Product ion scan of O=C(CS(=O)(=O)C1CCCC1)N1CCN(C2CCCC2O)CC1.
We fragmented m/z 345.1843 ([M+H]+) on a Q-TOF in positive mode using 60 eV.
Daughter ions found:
mz = [67.054,87.092,96.081,110.097,112.076,114.092,153.139,171.150]
intensity = [194,999,330,298,213,259,396,806]
label = ["C5H7+","C4H11N2+","C6H10N+","C7H12N+","C6H10NO+","C6H12NO+","C9H17N2+","C9H19N2O+"]
CCS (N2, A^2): 176.4
